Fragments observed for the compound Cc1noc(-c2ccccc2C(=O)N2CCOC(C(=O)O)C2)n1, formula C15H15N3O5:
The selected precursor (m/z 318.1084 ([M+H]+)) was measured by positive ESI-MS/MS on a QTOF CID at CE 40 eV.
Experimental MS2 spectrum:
130.0296 999
187.0510 949
102.0345 152
131.0614 75
90.0345 60
159.0563 33
145.0404 21
Collision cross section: 163.0
